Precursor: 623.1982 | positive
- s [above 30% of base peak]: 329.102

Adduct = [M+H]+
Neutral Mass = 622.1898
Formula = C29H34O15
Precursor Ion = C29H35O15+
Class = Isoflavonoids / Isoflavonoid O-glycosides
Smiles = COc1ccc(-c2coc3c(OC)c(OC)cc(OC4OC(CO)C(O)C(O)C4OC4OCC(O)C(O)C4O)c3c2=O)cc1
Instrument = Orbitrap ID-X
Collision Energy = NCE 20
